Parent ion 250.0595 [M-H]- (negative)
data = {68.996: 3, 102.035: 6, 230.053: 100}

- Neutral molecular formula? C12H8F3N3
- Library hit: 4-{[3-(trifluoromethyl)-1H-pyrazol-1-yl]methyl}benzonitrile
- In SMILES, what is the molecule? N#Cc1ccc(Cn2ccc(C(F)(F)F)n2)cc1
- Which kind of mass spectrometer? Bruker timsTOF Pro 2
- Energy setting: 20 eV
- CCS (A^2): 148.5
